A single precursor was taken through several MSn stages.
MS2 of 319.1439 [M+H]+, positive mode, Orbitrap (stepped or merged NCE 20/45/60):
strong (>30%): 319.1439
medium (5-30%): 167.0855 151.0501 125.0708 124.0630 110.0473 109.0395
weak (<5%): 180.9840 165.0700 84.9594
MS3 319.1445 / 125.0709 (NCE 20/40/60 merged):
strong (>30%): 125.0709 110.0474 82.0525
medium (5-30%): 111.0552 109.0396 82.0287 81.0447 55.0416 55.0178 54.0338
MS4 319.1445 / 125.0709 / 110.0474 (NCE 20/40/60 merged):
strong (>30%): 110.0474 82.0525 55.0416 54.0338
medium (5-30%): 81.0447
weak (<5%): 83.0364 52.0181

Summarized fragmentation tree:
C20H19N2O2+, minus C14H10O gives C6H9N2O+, minus CH3 gives C5H6N2O+
Formula: C20H18N2O2
Smiles: C(=O)(Nc1ccc(OC)nc1)C(c1ccccc1)c1ccccc1
